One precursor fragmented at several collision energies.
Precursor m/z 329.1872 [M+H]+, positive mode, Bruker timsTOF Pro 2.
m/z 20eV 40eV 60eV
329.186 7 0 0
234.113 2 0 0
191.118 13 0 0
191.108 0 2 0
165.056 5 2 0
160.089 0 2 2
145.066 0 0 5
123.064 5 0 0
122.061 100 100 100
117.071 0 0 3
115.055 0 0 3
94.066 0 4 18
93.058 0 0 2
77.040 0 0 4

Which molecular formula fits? C19H24N2O3. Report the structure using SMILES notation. c1cc(C(=O)N2CCCC2c2ccc(OC)c(OC)c2)n(C)c1C.
